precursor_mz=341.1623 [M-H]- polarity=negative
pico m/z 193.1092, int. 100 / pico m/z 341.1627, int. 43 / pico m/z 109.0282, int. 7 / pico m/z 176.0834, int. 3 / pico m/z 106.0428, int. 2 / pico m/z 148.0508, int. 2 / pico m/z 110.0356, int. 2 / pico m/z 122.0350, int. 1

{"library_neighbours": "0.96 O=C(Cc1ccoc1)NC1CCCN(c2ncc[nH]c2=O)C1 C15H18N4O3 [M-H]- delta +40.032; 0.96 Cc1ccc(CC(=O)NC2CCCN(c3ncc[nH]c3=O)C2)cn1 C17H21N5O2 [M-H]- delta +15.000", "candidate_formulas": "C18H22N4O3 (+1.1 ppm), C14H18N10O (+9.0 ppm), C16H29F3S2 (+9.6 ppm); 49 CHNOPSFCl formulas within 10 ppm", "formula": "C18H22N4O3", "rdbe": "10", "smiles": "COc1ccc(CC(=O)NC2CCCN(c3ncc[nH]c3=O)C2)cc1", "instrument": "Bruker timsTOF Pro 2", "collision_energy": "stepped 20/40/60 eV", "ccs": "178.7"}
